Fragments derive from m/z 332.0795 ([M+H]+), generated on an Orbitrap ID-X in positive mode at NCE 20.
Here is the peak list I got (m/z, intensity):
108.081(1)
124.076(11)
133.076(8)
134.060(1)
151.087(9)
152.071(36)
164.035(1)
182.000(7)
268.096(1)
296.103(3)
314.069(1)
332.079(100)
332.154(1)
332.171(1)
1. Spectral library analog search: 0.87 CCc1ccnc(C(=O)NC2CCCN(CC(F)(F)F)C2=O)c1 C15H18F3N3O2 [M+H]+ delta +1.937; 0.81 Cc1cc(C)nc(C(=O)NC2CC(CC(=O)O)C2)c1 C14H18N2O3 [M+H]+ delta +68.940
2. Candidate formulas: C15H14N3O4P (+0.1 ppm), C14H16ClF2N3S (+0.2 ppm), C16H14ClN3O3 (-0.4 ppm), C12H12F3N5OS (+2.3 ppm); 33 CHNOPSFCl formulas within 5 ppm
3. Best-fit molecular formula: C16H14ClN3O3
4. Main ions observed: 182.000 C8H5ClNO2+, 151.087 C8H11N2O+, 133.076 C8H9N2+
5. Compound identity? N'-[(6-chloro-1,3-benzodioxol-5-yl)methylene]-5-ethyl-2-pyridinecarbohydrazide
6. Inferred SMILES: CCc1ccc(C(=O)NN=Cc2cc3c(cc2Cl)OCO3)nc1
